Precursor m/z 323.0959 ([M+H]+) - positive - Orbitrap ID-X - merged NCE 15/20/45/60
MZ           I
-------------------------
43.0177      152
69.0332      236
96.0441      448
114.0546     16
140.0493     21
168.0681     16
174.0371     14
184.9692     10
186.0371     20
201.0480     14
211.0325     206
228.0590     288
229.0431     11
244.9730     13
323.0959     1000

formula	C17H14N4OS
smiles	Cc1ocnc1CNc1ncnc2sc(-c3ccccc3)cc12
